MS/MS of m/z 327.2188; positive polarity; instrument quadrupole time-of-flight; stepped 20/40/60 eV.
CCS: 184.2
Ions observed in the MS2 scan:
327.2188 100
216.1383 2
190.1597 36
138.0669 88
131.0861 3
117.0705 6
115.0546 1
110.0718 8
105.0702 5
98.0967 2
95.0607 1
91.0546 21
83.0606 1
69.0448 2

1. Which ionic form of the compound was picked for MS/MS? [M+H]+
2. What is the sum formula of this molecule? C19H26N4O
3. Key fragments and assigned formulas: 190.1597 C13H20N+, 138.0669 C6H8N3O+, 117.0705 C9H9+, 110.0718 C5H8N3+, 91.0546 C7H7+
4. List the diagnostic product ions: 91.0546 = benzyl/tropylium
5. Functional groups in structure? urea; benzene ring; piperidine; pyrazole
6. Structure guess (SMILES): Cc1cc(NC(=O)N2CCC(C)(C)C(c3ccccc3)C2)nn1C
